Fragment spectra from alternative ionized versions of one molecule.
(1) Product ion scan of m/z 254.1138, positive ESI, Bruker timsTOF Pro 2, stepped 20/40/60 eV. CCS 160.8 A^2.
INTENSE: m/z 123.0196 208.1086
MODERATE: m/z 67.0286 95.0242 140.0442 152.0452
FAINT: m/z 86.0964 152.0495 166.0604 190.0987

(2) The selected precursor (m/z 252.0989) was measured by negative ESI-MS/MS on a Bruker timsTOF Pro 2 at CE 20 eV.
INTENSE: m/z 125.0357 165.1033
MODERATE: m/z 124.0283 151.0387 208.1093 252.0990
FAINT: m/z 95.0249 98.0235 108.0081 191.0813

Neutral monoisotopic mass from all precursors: 253.1065 from 254.1138 as [M+H]+, 253.1062 from 252.0989 as [M-H]-.
Question: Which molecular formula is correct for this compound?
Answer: C11H15N3O4
Question: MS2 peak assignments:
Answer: from the [M+H]+ precursor, 208.1086 C10H14N3O2+, 152.0452 C6H6N3O2+, 123.0196 C5H3N2O2+, 95.0242 C4H3N2O+, 67.0286 C3H3N2+
Question: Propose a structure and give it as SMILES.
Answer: CC(C)CC(NC(=O)c1ccc(=O)[nH]n1)C(=O)O
Question: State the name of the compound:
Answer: (2S)-4-methyl-2-[(6-oxo-1,6-dihydropyridazin-3-yl)formamido]pentanoic acid
